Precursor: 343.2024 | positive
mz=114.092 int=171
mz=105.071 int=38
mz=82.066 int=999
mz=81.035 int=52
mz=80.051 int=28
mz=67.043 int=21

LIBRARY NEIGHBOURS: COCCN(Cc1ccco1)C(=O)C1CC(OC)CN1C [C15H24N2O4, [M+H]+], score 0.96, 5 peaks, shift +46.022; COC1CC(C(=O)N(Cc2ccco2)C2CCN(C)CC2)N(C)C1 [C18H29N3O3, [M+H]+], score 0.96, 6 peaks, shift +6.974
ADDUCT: [M+H]+
CANDIDATE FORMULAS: C13H26N8OS (+0.3 ppm), C20H26N2O3 (+2.3 ppm), C17H33ClF2S (-2.4 ppm), C18H23FN6 (-5.0 ppm); 39 CHNOPSFCl formulas within 10 ppm
FORMULA: C20H26N2O3
RDBE: 9
SMILES: COC1CC(C(=O)N(Cc2cccc(C)c2)Cc2ccco2)N(C)C1
NAME: (2S,4S)-N-[(furan-2-yl)methyl]-4-methoxy-1-methyl-N-[(3-methylphenyl)methyl]pyrrolidine-2-carboxamide
INSTRUMENT: Bruker timsTOF Pro 2
COLLISION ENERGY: 60 eV
CCS: 182.1
